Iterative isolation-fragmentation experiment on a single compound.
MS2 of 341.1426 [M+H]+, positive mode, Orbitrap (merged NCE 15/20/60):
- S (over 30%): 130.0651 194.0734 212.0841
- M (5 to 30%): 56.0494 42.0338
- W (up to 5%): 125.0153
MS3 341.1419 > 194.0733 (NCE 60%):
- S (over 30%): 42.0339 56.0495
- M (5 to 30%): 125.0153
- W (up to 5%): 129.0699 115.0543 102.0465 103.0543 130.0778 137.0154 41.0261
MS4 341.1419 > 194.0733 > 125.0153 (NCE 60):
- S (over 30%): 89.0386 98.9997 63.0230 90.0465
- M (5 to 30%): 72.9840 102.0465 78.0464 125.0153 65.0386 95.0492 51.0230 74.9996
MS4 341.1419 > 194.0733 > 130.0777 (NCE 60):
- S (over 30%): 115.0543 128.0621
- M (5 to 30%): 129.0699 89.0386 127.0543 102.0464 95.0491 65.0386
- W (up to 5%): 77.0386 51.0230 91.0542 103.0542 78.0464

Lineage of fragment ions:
C20H22ClN2O+ -(C9H9NO)-> C11H13ClN+ -(C4H7N)-> C7H6Cl+
C20H22ClN2O+ -(C9H9NO)-> C11H13ClN+ -(CH3ClN)-> C10H10+
1. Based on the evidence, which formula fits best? C20H21ClN2O
2. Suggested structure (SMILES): OC1(c2ccc(Cl)cc2)CCN(Cc2c[nH]c3ccccc23)CC1
